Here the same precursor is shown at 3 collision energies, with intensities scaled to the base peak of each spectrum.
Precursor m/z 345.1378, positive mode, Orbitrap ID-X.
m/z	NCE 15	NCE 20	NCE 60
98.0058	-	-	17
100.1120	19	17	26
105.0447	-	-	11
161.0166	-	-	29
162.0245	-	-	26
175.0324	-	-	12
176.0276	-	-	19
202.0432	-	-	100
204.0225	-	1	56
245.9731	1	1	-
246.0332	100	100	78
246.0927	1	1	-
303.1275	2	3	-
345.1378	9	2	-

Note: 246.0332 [C11H8N3O2S+] is the top peak at low CE, replaced by 202.0432 [C10H8N3S+] once the energy is high.
Question: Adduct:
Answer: [M+H]+
Question: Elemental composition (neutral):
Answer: C17H20N4O2S
Question: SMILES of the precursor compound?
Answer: c1(-c2nsc(C(=O)N3CCC(C)CC3)c2NC(C)=O)ccccn1
Question: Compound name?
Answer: N-[5-(4-METHYLPIPERIDINE-1-CARBONYL)-3-(PYRIDIN-2-YL)-1,2-THIAZOL-4-YL]ACETAMIDE
